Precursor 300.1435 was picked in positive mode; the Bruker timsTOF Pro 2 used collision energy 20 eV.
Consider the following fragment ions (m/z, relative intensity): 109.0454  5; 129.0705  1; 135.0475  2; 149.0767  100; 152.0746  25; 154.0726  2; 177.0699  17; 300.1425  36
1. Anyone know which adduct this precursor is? [M+H]+
2. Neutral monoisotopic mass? 299.1355
3. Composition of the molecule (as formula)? C15H22FNO2S
4. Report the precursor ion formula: C15H23FNO2S+
5. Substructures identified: sulfone, secondary amine, benzene ring, aryl fluoride
6. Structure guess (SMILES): CCS(=O)(=O)CC(C)NC1CC(c2ccc(F)cc2)C1
